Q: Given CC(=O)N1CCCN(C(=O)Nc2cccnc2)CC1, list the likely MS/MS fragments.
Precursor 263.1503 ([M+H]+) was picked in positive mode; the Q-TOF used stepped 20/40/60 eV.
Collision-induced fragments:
(78.0337, 5) [C5H4N+] (84.0805, 3) [C5H10N+] (93.0448, 3) [C5H5N2+] (94.0289, 2) [C5H4NO+] (100.0756, 8) [C5H10NO+] (101.1075, 5) [C5H13N2+]
(121.0400, 100) [C6H5N2O+] (127.0870, 21) [C6H11N2O+] (143.1184, 31) [C7H15N2O+] (169.0974, 5) [C8H13N2O2+] (263.1506, 25) [C13H19N4O2+]
